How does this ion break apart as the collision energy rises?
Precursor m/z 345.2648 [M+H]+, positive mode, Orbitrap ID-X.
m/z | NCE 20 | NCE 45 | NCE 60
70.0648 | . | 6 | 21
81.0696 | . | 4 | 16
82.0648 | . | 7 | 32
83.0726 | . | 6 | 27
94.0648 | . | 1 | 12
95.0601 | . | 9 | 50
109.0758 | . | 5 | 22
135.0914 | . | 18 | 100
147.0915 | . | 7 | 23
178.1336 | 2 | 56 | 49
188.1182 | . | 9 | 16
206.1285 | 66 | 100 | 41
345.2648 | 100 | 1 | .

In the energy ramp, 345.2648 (C20H33N4O+) starts as the base peak and 135.0914 (C8H11N2+) ends as it.
1. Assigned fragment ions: 206.1285 C11H16N3O+, 188.1182 C11H14N3+, 178.1336 C10H16N3+, 147.0915 C9H11N2+, 135.0914 C8H11N2+, 109.0758 C6H9N2+, 95.0601 C5H7N2+, 94.0648 C6H8N+
2. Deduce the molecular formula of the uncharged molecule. C20H32N4O
3. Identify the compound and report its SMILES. C1(c2ccnn2C)CN(C)CCC1C(=O)NCC1CCC2(CC1)CC2
